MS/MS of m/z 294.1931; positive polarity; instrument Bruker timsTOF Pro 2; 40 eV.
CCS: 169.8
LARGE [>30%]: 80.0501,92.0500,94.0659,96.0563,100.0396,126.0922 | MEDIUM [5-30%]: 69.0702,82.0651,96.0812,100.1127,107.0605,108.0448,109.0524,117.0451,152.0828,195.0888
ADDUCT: [M+H]+
NEUTRAL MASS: 293.1852
CANDIDATE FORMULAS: C14H23N5O2 (+2.2 ppm), C12H28N3O3P (-3.4 ppm), C14H31NOS2 (+3.8 ppm), C9H24ClN9 (+5.1 ppm), C13H27NO6 (+6.8 ppm); 8 CHNOPSFCl formulas within 10 ppm
FORMULA: C14H23N5O2
PRECURSOR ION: C14H24N5O2+
FRAGMENTS: 195.0888 C8H11N4O2+, 126.0922 C7H12NO+, 100.0396 C4H6NO2+, 96.0563 C4H6N3+, 94.0659 C6H8N+, 92.0500 C6H6N+, 80.0501 C5H6N+, 69.0702 C5H9+
SMILES: COC1CN(C(=O)N(C)C2CCCC2)CC1c1c[nH]nn1
NAME: rac-(3R,4R)-N-cyclopentyl-3-methoxy-N-methyl-4-(1H-1,2,3-triazol-4-yl)pyrrolidine-1-carboxamide
